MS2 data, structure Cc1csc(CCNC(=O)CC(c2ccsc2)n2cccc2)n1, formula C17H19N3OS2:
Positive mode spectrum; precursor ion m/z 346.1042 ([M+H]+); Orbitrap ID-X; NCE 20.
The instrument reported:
169.0429:1.00; 279.0627:0.73; 126.0369:0.55; 346.1052:0.33; 137.0054:0.14; 143.0634:0.11; 162.0373:0.07; 154.0322:0.04
